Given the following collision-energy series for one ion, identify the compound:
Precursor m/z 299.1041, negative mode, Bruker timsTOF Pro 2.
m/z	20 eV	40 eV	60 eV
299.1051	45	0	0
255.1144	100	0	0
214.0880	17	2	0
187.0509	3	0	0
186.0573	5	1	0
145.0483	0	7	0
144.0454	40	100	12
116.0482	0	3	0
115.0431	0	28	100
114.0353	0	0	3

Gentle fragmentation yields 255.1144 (C15H15N2O2-) as the main ion, while stronger fragmentation makes 115.0431 (C8H5N-) the main ion.
- State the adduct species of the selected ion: [M-H]-
- Annotate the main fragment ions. 255.1144 C15H15N2O2-, 214.0880 C13H12NO2-, 144.0454 C9H6NO-, 115.0431 C8H5N-
- Elemental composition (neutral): C16H16N2O4
- Structure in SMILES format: CC(NC(=O)c1ccc(-c2cnco2)cc1)(C(=O)O)C1CC1
